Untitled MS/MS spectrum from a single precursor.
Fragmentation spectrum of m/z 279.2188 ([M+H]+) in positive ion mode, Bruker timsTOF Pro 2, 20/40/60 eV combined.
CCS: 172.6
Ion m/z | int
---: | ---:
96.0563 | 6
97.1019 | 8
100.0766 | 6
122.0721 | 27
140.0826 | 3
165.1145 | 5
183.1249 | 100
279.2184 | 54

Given [M+H]+, one obtains M = 279.2188 - 1.0073 = 278.2115 Da.
Of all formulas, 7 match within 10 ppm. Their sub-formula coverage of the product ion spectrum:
C13H31N2O2P -2.8 ppm, 100%
C15H26N4O +3.1 ppm, 100%
C14H31ClN2O -3.5 ppm, 20%
C8H23FN10 +8.6 ppm, 74%
Tied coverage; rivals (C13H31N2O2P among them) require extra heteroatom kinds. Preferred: C15H26N4O, +3.1 ppm, RDBE 5.
With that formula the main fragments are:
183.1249 C8H15N4O+, loss of C7H12
165.1145 C8H13N4+, loss of C7H14O
122.0721 C6H8N3+, loss of C9H19NO
100.0766 C5H10NO+, loss of C10H17N3
97.1019 C7H13+, loss of C8H14N4O
96.0563 C4H6N3+, loss of C11H21NO
For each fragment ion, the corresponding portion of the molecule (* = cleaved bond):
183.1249 *OCCNC1CCc2ncnn2C1
165.1145 *CCNC1CCc2ncnn2C1
122.0721 *C1CCc2ncnn2C1
97.1019 *C1CCCCC1C
Output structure n1cnc2n1CC(NCCOC1CCCCC1C)CC2, formula C15H26N4O.
